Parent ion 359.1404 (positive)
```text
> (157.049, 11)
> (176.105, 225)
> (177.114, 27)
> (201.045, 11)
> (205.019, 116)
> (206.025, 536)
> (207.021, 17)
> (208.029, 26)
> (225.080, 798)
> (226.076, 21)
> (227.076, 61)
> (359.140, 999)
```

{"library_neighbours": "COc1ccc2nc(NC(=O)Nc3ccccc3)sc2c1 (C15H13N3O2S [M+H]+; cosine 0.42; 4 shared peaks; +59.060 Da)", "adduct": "[M+Na]+", "candidate_formulas": "C17H24N2O3S (+1.2 ppm), C10H24F3N4O3P (-7.8 ppm), C14H25ClF4O2 (+9.7 ppm); 49 CHNOPSFCl formulas within 10 ppm", "formula": "C17H24N2O3S", "fragments": "225.080 C9H16NNaO2S+; 206.025 C8H9NNaO2S+; 176.105 C9H15NNaO+", "smiles": "CC(C(=O)N1CCCCCC1)S(=O)Cc1cccc(C(N)=O)c1", "name": "3-{[1-(azepan-1-yl)-1-oxopropane-2-sulfinyl]methyl}benzamide", "instrument": "Bruker timsTOF Pro 2", "collision_energy": "20 eV", "ccs": "179.5"}
